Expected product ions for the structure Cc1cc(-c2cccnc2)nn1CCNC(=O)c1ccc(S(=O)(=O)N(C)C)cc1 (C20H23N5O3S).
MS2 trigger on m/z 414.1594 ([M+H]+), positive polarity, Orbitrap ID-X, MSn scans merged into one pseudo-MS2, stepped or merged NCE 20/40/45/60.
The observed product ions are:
(76.0306,67)
(104.0255,95)
(117.0571,53)
(147.0677,248)
(148.0755,480)
(160.0869,142)
(212.0377,224)
(255.0799,715)
(262.0978,60)
(305.1400,133)
(369.1015,239)
(414.1589,999)
